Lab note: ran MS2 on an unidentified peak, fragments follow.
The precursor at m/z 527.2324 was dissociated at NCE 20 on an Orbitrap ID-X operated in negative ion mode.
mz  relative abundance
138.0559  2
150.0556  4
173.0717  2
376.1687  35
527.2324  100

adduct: [M-H]-
formula: C27H36N4O5S
smiles: CCS(=O)(=O)N1CCC(C(C)n2c(C)c(C(=O)NCc3c(OC)cc(C)[nH]c3=O)c3ccccc32)CC1
